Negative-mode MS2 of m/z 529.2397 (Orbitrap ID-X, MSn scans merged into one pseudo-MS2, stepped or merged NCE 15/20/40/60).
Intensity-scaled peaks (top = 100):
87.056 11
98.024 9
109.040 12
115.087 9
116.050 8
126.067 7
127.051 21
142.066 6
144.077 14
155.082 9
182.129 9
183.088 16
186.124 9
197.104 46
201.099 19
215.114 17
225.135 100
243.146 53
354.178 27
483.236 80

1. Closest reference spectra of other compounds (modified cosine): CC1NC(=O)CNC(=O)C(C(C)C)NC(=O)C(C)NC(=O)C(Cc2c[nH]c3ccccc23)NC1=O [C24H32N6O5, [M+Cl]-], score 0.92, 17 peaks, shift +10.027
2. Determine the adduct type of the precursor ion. [M+HCOO]-
3. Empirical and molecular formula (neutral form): C24H32N6O5
4. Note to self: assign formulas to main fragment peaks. 483.236 C24H31N6O5-; 354.178 C15H24N5O5-; 116.050 C8H6N-
5. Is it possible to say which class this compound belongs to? Organic acids and derivatives > Carboxylic acids and derivatives
6. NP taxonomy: Amino acids and Peptides > Oligopeptides > Cyclic peptides
7. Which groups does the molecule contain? lactam; benzene ring; indole
8. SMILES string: c12ccccc1c(CC1NC(=O)C(C)NC(=O)C(C(C)C)NC(=O)CNC(=O)C(C)NC1=O)c[nH]2
9. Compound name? Segetalin b
10. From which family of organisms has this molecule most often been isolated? Caryophyllaceae
